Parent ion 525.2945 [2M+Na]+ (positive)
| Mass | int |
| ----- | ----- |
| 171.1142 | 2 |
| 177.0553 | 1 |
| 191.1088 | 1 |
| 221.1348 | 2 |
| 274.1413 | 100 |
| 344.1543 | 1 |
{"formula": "C14H21NO3", "fragments": "274.1413 C14H21NNaO3+", "smiles": "O=C(O)CC1(NC(=O)C2CC=CC2)CCCCC1", "instrument": "Bruker timsTOF Pro 2", "collision_energy": "20 eV", "ccs": "225.7"}
